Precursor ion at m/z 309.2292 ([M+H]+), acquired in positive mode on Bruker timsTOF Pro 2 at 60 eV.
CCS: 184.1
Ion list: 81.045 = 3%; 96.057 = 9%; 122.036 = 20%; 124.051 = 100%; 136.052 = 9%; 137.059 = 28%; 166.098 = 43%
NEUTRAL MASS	308.2212
FORMULA	C16H28N4O2
SMILES	CCCc1cc(NC(=O)N2CC(C)(C)OC(C)(C)C2)n(C)n1
